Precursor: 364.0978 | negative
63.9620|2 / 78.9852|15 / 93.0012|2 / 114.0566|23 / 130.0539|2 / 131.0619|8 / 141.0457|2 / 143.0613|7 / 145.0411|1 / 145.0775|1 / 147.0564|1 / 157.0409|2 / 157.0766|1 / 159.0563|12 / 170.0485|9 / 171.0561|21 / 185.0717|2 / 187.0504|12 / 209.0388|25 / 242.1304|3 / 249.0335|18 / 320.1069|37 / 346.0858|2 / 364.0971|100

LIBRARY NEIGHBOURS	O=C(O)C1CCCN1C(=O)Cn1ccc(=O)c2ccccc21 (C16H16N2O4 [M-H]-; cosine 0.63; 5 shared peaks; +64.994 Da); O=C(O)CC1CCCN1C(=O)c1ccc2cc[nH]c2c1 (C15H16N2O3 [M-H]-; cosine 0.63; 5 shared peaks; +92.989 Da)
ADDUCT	[M-H]-
NEUTRAL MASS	365.1045
CANDIDATE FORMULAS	C15H25FNO2PS2 (+0.7 ppm), C16H19N3O5S (+1.5 ppm), C12H26F2NO3PS2 (-2.5 ppm), C12H20F4NO5P (+9.7 ppm); 110 CHNOPSFCl formulas within 10 ppm
FORMULA	C16H19N3O5S
FRAGMENTS	320.1069 C15H18N3O3S-; 209.0388 C9H9N2O2S-; 114.0566 C5H8NO2-
NEUTRAL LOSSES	CO2 (carbon dioxide) to 320.1069
SMILES	C(c1nc2ccccc2n1CC(=O)N1CCCC1C(=O)O)S(C)(=O)=O
INSTRUMENT	Bruker timsTOF Pro 2
COLLISION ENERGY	20/40/60 eV combined
CCS	182.4
